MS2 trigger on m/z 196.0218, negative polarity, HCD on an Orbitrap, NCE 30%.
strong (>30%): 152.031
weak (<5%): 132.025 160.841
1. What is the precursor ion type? [M-H]-
2. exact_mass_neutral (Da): 197.0288
3. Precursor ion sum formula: C9H4F2NO2-
4. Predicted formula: C9H5F2NO2
5. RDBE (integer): 7
6. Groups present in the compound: carboxylic acid; benzene ring; indole; aryl fluoride
7. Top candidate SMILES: O=C(O)c1cc2c(F)cc(F)cc2[nH]1
